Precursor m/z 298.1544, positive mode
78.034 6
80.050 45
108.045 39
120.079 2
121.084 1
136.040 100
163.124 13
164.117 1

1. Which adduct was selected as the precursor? [M+H-H2O]+
2. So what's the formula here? C15H20F3N3O
3. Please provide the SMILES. CC(NC(=O)NC1CCN(CC(F)(F)F)C1)c1ccccc1
4. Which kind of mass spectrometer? Bruker timsTOF Pro 2
5. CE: stepped 20/40/60 eV
6. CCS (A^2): 162.7
